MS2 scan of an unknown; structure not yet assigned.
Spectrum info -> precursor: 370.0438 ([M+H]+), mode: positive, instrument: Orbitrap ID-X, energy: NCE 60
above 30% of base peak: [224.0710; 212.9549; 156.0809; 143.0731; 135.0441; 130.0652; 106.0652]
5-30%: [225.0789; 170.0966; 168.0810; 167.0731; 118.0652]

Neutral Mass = 369.0364
Precursor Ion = C19H17BrNO2+
Fragments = 224.0710 C14H10NO2+; 212.9549 C8H6BrO2+; 156.0809 C11H10N+; 143.0731 C10H9N+; 135.0441 C8H7O2+; 130.0652 C9H8N+; 118.0652 C8H8N+; 106.0652 C7H8N+
Formula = C19H16BrNO2
Rdbe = 12
Class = Hydroquinolines
Groups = aniline nitrogen, benzene ring, aryl bromide
Smiles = C1=CC2c3ccccc3NC(c3cc4c(cc3Br)OCO4)C2C1
